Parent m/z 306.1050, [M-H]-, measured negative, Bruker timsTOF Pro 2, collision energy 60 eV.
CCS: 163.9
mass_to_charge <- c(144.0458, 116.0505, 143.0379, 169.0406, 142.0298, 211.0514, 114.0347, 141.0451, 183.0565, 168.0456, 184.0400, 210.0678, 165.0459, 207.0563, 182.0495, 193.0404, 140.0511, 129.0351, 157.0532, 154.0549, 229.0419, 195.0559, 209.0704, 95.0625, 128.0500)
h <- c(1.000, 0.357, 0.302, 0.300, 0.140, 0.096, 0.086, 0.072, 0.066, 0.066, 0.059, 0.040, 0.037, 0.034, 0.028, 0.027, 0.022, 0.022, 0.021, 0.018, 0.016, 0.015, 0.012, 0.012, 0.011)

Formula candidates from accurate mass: C11H22N3O3PS (+1.1 ppm), C15H15F2N3O2 (-3.1 ppm), C7H16F3N5O5 (+6.3 ppm), C12H16F3N3O3 (-6.8 ppm); 39 CHNOPSFCl formulas within 10 ppm
Candidate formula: C15H15F2N3O2
MS2 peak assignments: 144.0458 C9H6NO-, 143.0379 C9H5NO-, 116.0505 C8H6N-
SMILES: O=C(c1cccc2ccc(O)nc12)N1CCNCC1C(F)F
